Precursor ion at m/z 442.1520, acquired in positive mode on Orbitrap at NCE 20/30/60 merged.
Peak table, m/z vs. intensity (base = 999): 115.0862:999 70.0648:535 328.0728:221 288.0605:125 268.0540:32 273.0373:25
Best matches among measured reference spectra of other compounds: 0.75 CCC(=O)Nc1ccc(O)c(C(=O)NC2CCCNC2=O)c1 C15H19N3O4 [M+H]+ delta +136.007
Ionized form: [M+H]+
What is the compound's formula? C19H22F3N5O2S
To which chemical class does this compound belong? Organic acids and derivatives > Carboxylic acids and derivatives > Amino acids, peptides, and analogues
Identify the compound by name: alpelisib
Structure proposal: C(=O)(Nc1nc(C)c(-c2ccnc(C(C)(C)C(F)(F)F)c2)s1)N1CCCC1C(N)=O
